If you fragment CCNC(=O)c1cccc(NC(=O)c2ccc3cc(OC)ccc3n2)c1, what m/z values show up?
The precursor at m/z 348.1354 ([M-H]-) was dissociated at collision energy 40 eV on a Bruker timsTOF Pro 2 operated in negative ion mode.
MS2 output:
ABUNDANT (>30%): 189.067 [C10H9N2O2-] 143.037 [C9H5NO-] 118.030 [C7H4NO-]. LESS ABUNDANT (5-30%): 142.030 [C9H4NO-] 117.021 [C7H3NO-] 115.043 [C8H5N-] 114.035 [C8H4N-]. LOW ABUNDANCE (<5%): 92.051 [C6H6N-].
CCS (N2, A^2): 197.4
